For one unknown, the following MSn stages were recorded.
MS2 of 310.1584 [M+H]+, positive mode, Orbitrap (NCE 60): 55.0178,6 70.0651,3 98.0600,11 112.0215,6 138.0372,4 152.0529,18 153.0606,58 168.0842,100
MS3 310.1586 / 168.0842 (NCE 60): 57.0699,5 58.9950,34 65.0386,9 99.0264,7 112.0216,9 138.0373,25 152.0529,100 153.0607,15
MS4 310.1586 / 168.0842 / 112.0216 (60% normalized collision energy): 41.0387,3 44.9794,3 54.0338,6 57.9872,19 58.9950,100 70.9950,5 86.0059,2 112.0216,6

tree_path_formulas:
C15H24N3O2S+, minus C6H10N2O2 gives C9H14NS+, minus C4H8 gives C5H6NS+
{"formula": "C15H23N3O2S", "smiles": "C1(=O)CCCC(C(=O)NC(C)c2nc(C(C)(C)C)cs2)N1"}
